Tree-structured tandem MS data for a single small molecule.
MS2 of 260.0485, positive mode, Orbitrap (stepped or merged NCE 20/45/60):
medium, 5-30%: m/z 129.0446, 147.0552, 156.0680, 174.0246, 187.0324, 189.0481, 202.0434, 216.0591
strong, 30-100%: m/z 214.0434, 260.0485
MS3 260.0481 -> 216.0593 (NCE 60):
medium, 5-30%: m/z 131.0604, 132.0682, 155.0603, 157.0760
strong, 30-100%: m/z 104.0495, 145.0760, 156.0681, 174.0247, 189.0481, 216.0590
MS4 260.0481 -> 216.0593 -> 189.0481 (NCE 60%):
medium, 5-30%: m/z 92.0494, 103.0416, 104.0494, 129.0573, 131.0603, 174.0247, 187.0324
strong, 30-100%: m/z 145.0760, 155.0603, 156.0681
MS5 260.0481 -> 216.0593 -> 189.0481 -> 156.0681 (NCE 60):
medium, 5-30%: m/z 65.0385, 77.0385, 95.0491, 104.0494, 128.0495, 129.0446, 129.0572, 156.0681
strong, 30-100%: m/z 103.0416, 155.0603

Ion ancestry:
C12H10N3O2S+ -(CO2)-> C11H10N3S+ -(CHN)-> C10H9N2S+ -(HS)-> C10H8N2+
- Which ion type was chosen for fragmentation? [M+H]+
- Formula: C12H9N3O2S
- Give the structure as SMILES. O=C([O-])C[n+]1c(-c2cscn2)[nH]c2ccccc21
